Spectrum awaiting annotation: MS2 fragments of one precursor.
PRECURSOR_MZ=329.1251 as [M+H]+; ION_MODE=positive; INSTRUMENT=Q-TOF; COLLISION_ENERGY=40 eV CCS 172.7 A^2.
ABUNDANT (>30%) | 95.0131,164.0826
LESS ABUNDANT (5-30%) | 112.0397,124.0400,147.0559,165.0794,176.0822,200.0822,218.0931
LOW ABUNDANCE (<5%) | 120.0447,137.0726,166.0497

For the [M+H]+ case the neutral comes to 329.1251 - 1.0073 = 328.1178 Da.
10 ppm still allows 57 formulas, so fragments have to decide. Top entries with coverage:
C16H16N4O4 +2.0 ppm, 100%
C14H21N2O5P -3.0 ppm, 100%
C15H21ClN2O4 -3.5 ppm, 100%
Coverage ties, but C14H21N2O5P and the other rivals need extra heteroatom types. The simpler C16H16N4O4 is right (+2.0 ppm; RDBE 11).
Interpretation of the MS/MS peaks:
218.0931 C11H12N3O2+, loss of C5H5NO2
200.0822 C11H10N3O+, loss of C5H7NO3
176.0822 C9H10N3O+, loss of C7H7NO3
164.0826 C8H10N3O+, loss of C8H7NO3
147.0559 C8H7N2O+, loss of C8H10N2O3
124.0400 C6H6NO2+, loss of C10H11N3O2
95.0131 C5H3O2+, loss of C11H14N4O2
Rough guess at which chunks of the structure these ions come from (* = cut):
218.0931 *CCC(=O)Nc1ncnc2oc(C)c(C)c12
164.0826 *Nc1ncnc2oc(C)c(C)c12
147.0559 *c1ncnc2oc(C)c(C)c12
124.0400 *CNC(=O)c1ccco1
Best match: Cc1oc2ncnc(NC(=O)CCNC(=O)c3ccco3)c2c1C [C16H16N4O4]
